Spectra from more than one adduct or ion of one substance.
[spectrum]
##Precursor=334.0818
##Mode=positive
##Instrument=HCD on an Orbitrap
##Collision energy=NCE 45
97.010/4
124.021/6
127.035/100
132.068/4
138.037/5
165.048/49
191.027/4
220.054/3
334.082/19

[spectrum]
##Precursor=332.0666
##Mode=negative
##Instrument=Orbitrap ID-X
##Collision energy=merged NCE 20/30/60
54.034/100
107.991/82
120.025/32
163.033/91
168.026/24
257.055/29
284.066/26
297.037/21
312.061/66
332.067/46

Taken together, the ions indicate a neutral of 333.0745 from 334.0818 as [M+H]+; 333.0739 from 332.0666 as [M-H]-.
FORMULA: C16H13F2N3OS
FRAGMENTS: from the [M-H]- precursor, 312.061 C16H11FN3OS-, 297.037 C15H8FN3OS-, 284.066 C15H11FN3S-, 163.033 C8H7N2S-, 120.025 C7H3FN-
SMILES: Cn1nc(-c2cccs2)cc1C(=O)NCc1ccc(F)cc1F
